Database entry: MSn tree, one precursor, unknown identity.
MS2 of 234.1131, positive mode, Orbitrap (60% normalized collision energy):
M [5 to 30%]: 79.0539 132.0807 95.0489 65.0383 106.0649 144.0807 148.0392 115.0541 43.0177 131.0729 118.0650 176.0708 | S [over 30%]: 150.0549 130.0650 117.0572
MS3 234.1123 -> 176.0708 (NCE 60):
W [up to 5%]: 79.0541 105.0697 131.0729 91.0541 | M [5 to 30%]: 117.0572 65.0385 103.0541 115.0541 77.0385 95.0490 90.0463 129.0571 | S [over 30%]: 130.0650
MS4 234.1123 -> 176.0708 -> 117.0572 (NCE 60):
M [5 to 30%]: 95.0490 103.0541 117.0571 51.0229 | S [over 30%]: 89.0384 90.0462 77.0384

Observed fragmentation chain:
C13H16NO3+ -(C3H6O)-> C10H10NO2+ -(C2H3O2)-> C8H7N+
{"adduct": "[M+H]+", "formula": "C13H15NO3", "smiles": "O=C(O)c1ccc(N2CC3CCC(C2)O3)cc1"}
